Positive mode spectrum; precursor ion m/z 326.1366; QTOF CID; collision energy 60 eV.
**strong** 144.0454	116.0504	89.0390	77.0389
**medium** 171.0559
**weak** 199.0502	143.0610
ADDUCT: [M+H]+
FORMULA: C15H15N7O2
SMILES: CC(NC(=O)c1cnc(Oc2ccccc2)cn1)c1nnnn1C
